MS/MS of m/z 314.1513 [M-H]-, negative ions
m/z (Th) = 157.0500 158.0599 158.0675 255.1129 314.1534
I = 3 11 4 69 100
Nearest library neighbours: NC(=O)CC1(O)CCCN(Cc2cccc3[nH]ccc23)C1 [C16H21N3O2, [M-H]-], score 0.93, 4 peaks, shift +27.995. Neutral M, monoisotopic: 315.1583. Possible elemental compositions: C9H23ClFN7O2 (0.0 ppm), C17H21N3O3 (+0.9 ppm), C15H26NO4P (-4.3 ppm), C9H26ClN7OS (-7.1 ppm); 34 CHNOPSFCl formulas within 10 ppm. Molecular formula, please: C17H21N3O3. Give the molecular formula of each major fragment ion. 255.1129 C15H15N2O2-, 158.0599 C10H8NO-. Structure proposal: NC(=O)CC1(O)CCCN(Cc2cc3ccccc3[nH]c2=O)C1. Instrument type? Bruker timsTOF Pro 2. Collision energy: 20 eV. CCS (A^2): 174.0.
